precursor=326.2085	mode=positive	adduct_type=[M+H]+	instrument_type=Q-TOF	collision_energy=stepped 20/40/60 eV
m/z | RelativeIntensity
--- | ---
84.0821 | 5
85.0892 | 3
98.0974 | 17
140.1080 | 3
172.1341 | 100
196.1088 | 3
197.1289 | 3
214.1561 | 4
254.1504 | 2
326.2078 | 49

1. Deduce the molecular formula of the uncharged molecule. C16H27N3O4
2. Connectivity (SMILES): C(OC)C1CN(Cc2noc(C3CCOCC3)n2)CC(C)(C)O1
